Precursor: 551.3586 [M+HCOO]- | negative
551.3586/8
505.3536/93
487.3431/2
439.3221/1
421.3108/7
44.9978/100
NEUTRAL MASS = 506.3607
FORMULA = C30H50O6
NEUTRAL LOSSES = CH2O2 (formic acid from the adduct) to 505.3536
RDBE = 6
NP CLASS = Terpenoids; Triterpenoids
SMILES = CC1(C)CC2C3=CCC4C5(C)CCC(O)C(C)(CO)C5CCC4(C)C3(C)CC(O)C2(CO)C(O)C1O
REPORTED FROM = Gymnema sylvestre, Camellia sasanqua, Camellia oleifera and others
INSTRUMENT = Orbitrap ID-X
COLLISION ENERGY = 30% (normalized)
